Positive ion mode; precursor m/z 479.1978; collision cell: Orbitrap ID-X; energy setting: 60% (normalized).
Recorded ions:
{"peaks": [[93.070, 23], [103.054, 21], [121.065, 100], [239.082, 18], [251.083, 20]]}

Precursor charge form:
[M+H]+
Which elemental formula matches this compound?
C30H26N2O4
Enter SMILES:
O=C1c2ccccc2C(=O)c2c(NCCc3ccc(O)cc3)ccc(NCCc3ccc(O)cc3)c21
